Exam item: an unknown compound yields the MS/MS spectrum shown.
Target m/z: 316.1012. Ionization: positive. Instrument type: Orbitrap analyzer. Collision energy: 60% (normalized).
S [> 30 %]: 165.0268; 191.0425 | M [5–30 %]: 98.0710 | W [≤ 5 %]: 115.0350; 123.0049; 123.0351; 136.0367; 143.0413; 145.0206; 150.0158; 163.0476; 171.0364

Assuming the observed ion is [M+H]+, M is 316.1012 - 1.0073 = 315.0939 Da.
Taking C12H12F3N5O2 from the 23 candidates at 5 ppm (-1.2 ppm error, RDBE 8).
Product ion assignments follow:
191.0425 C7H6F3N2O+, loss of C5H7N3O
165.0268 C5H4F3N2O+, loss of C7H9N3O
98.0710 C4H8N3+, loss of C8H5F3N2O2
Each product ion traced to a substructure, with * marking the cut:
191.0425 *C(C)n1nc(C(F)(F)F)ccc1=O
165.0268 *n1nc(C(F)(F)F)ccc1=O
98.0710 *Nc1cc(C)[nH]n1
The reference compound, Cc1cc(NC(=O)C(C)n2nc(C(F)(F)F)ccc2=O)n[nH]1, has the formula C12H12F3N5O2.
